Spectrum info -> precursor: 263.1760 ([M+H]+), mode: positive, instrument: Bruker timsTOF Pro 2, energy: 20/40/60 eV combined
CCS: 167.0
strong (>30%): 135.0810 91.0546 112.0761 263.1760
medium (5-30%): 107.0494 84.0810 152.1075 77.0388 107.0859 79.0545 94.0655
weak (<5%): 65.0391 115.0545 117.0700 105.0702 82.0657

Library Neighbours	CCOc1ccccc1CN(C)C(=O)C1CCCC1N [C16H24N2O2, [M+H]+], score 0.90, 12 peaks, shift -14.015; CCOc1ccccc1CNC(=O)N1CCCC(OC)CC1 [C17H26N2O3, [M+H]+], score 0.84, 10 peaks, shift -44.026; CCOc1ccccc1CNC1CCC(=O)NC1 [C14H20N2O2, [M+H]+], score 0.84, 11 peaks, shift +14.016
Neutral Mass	262.1681
Formula	C15H22N2O2
Fragments	152.1075 C9H14NO+, 135.0810 C9H11O+, 112.0761 C6H10NO+, 107.0859 C8H11+, 107.0494 C7H7O+, 91.0546 C7H7+, 84.0810 C5H10N+, 77.0388 C6H5+
Diagnostic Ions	91.0546 = benzyl/tropylium, 84.0810 = tetrahydropyridinium (piperidine type), 77.0388 = phenyl
Smiles	CCOc1ccccc1CNC(=O)C1CCNCC1
Name	N-[(2-ethoxyphenyl)methyl]piperidine-4-carboxamide
